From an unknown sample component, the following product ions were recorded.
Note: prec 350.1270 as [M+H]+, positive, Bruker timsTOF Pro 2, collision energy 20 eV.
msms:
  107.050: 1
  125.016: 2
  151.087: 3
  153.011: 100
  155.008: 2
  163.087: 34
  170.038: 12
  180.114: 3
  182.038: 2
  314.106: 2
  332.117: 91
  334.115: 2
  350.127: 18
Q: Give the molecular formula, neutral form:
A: C17H20ClN3O3
Q: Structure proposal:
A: Cc1cc(Cl)cc(C(=O)NCC2CC(c3nc(C)no3)CC2O)c1
